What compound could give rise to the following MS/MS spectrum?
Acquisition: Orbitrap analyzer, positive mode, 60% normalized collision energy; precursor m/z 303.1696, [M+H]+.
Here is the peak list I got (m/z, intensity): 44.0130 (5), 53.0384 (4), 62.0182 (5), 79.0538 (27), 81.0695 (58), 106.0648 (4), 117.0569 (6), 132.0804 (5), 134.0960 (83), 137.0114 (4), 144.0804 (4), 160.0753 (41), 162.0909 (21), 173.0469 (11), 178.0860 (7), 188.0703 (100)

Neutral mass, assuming [M+H]+: 303.1696 - 1.0073 = 302.1623 Da.
Considering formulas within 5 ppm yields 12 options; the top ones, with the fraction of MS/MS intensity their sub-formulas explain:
C17H22N2O3 -2.4 ppm, 98%
C10H19FN8O2 +2.7 ppm, 86%
C10H22N8OS -4.6 ppm, 87%
Fragment-based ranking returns C17H22N2O3; error = -2.4 ppm, RDBE = 8.
Key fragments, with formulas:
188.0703 C11H10NO2+, loss of C6H13NO
173.0469 C10H7NO2+, loss of C7H16NO
162.0909 C10H12NO+, loss of C7H11NO2
160.0753 C10H10NO+, loss of C7H13NO2
134.0960 C9H12N+, loss of C8H11NO3
81.0695 C6H9+, loss of C11H14N2O3
79.0538 C6H7+, loss of C11H16N2O3
Assign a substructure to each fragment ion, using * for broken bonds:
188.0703 *C(=O)c1ccc2c(c1)C(C)(C)C(=O)N2
162.0909 *c1ccc2c(c1)C(C)(C)C(=O)N2
160.0753 *c1ccc2c(c1)C(C)(C)C(=O)N2
81.0695 *C1CCC(*)CC1
Everything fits c1cc(C(=O)NC2CCC(O)CC2)cc2c1NC(=O)C2(C)C, a C17H22N2O3 molecule.
